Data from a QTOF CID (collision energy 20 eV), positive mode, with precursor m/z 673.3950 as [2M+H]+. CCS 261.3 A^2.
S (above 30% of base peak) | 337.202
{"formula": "C20H24N4O", "rdbe": "11"}
